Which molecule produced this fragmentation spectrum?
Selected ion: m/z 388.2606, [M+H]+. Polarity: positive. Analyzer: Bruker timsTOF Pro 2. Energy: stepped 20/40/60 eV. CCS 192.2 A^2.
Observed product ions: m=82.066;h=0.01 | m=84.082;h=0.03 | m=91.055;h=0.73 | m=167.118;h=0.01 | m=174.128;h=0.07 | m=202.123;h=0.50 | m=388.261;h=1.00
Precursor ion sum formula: C22H34N3O3+. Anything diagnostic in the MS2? 91.055 = benzyl/tropylium; 84.082 = tetrahydropyridinium (piperidine type). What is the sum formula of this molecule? C22H33N3O3. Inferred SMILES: COCCC(=O)N1CCC(NC(=O)C2CCN(Cc3ccccc3)CC2)CC1. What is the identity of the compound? 1-benzyl-N-[1-(3-methoxypropanoyl)piperidin-4-yl]piperidine-4-carboxamide.
